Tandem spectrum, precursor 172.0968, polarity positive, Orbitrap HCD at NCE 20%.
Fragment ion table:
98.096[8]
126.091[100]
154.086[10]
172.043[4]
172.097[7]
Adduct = [M+H]+
Candidate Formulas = C8H13NO3 (-0.1 ppm)
Formula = C8H13NO3
Precursor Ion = C8H14NO3+
Fragments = 154.086 C8H12NO2+; 126.091 C7H12NO+; 98.096 C6H12N+
Neutral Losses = H2O (water) to 154.086, CH2O2 (formic acid (or H2O + CO)) to 126.091
Rdbe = 3
Smiles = CC(C(=O)O)N1CCCCC1=O
